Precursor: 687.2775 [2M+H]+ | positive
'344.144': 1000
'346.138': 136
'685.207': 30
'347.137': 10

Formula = C18H21N3O2S
Precursor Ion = C36H43N6O4S2+
Instrument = Bruker timsTOF Pro 2
Collision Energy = 20 eV
Ccs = 245.5
